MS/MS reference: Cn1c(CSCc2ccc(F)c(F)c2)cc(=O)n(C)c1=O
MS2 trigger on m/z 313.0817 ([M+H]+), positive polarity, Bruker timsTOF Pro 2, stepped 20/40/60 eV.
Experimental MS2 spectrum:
m/z 84.045   55, 97.053   91, 110.024   103 <C5H4NO2+>, 111.056   21 <C5H7N2O+>, 125.071   145 <C6H9N2O+>, 126.055   22, 127.036   133 <C7H5F2+>, 140.059   26 <C6H8N2O2+>, 141.066   517 <C6H9N2O2+>, 154.074   362 <C7H10N2O2+>, 185.039   57 <C7H9N2O2S+>, 313.083   999 <C14H15F2N2O2S+>
Collision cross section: 159.3
